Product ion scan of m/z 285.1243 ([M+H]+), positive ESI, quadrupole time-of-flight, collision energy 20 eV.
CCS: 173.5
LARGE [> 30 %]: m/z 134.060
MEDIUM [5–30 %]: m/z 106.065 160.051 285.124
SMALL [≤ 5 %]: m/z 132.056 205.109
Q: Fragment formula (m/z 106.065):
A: C7H8N+
Q: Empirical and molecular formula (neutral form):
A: C16H16N2O3
Q: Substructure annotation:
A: amide; carbamate; benzene ring
Q: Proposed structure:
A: CC(=O)Nc1ccc(OC(=O)N(C)c2ccccc2)cc1
